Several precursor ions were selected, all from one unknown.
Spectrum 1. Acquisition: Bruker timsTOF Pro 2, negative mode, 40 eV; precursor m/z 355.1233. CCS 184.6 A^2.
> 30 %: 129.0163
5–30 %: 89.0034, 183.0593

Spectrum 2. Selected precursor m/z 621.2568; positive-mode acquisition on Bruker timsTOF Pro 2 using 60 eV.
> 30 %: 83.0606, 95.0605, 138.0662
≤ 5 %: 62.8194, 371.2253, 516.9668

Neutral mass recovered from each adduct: 310.1251 from 355.1233 as [M+HCOO]-, 310.1248 from 621.2568 as [2M+H]+.
FORMULA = C14H16F2N4O2
FRAGMENTS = from the [M+HCOO]- precursor, 129.0163 C6H3F2O-, 89.0034 C6HO-
SMILES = Cn1cc(CNC(=O)NCCOc2ccc(F)c(F)c2)cn1
